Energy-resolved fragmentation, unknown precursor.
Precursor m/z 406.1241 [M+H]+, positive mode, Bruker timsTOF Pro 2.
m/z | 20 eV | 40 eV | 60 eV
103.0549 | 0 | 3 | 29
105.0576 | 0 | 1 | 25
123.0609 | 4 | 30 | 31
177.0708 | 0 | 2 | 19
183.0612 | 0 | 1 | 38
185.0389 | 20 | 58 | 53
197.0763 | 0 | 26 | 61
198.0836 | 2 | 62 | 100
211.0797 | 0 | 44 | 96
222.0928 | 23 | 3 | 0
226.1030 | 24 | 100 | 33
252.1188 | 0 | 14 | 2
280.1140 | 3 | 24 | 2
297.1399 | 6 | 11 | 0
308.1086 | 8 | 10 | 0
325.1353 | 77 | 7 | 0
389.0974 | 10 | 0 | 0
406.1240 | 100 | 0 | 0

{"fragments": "325.1353 C19H18FN2O2+; 297.1399 C18H18FN2O+; 280.1140 C18H15FNO+; 222.0928 C12H13FNO2+; 177.0708 C11H10FO+; 123.0609 C8H8F+; 105.0576 C7H7N+", "formula": "C19H20FN3O4S", "smiles": "NS(=O)(=O)c1cccc(N2CC(C(=O)NCCc3ccc(F)cc3)CC2=O)c1"}
